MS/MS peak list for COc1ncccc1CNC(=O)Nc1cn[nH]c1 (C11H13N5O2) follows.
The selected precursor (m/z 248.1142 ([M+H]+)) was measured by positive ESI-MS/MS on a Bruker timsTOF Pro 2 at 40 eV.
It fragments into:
92.0496 999
122.0606 231
94.0649 174
110.0352 70
165.0659 68
108.0445 65
123.0564 44
78.0339 41
65.0389 34
110.0602 34
80.0494 32
CCS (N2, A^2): 157.7
